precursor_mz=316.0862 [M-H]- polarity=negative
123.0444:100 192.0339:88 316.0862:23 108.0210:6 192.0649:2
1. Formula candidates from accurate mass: C9H16ClN9S (-1.0 ppm), C15H16N3O3P (+1.7 ppm), C10H20FNO7S (-3.1 ppm), C14H15N5O2S (-3.7 ppm), C14H21ClNO3P (-4.0 ppm); 25 CHNOPSFCl formulas within 5 ppm
2. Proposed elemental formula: C14H15N5O2S
3. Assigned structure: COc1ccccc1OCCSc1nc2ncnc(N)c2[nH]1
4. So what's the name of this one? 8-{[2-(2-methoxyphenoxy)ethyl]thio}-9H-purin-6-amine
5. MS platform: Orbitrap ID-X
6. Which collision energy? 15% (normalized)
